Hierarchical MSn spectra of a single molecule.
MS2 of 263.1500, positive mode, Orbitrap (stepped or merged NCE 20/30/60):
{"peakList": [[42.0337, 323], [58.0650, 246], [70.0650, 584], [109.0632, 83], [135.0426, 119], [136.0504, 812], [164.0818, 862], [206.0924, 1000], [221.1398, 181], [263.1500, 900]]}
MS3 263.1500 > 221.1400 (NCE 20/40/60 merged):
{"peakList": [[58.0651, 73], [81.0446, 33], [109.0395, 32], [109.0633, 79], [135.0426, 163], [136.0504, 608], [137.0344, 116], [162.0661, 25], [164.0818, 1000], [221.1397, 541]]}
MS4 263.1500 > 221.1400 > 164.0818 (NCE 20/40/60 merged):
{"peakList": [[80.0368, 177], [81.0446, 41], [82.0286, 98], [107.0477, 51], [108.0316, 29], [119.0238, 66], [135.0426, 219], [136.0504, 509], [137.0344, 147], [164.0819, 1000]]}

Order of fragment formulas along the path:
C13H19N4O2+ -(C2H2O)-> C11H17N4O+ -(C3H7N)-> C8H10N3O+
ADDUCT	[M+H]+
FORMULA	C13H18N4O2
SMILES	CCN(C(C)=O)c1ccc(NC(=O)NC2CC2)cn1
